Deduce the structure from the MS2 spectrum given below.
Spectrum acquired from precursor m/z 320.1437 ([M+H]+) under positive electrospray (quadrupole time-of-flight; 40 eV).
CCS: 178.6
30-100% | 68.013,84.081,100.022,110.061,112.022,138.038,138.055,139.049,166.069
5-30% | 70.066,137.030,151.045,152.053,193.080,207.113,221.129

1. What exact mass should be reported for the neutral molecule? 319.1354
2. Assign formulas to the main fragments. 166.069 C9H12NS+; 138.055 C7H8NO2+; 110.061 C6H8NO+; 100.022 C4H6NS+; 68.013 C3H2NO+
3. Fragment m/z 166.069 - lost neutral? C7H10N2O2
4. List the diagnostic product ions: 84.081 = tetrahydropyridinium (piperidine type)
5. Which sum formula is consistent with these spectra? C16H21N3O2S
6. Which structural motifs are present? amide, piperidine, thiazole
7. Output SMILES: c1(C2CCCCN2C(=O)c2cc(C(C)C)no2)nc(C)cs1
8. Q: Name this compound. 2-(4-methyl-1,3-thiazol-2-yl)-1-[3-(propan-2-yl)-1,2-oxazole-5-carbonyl]piperidine
